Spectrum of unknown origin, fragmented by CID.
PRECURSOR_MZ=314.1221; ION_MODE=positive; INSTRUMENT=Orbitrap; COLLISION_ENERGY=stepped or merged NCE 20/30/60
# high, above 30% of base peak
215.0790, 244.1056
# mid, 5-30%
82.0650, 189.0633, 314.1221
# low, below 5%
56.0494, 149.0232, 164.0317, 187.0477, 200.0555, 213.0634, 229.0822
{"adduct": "[M+H]+", "formula": "C13H14F3N5O", "rdbe": "8", "smiles": "FC(F)(F)c1ccc(N2CCN(Cc3nnco3)CC2)nc1"}
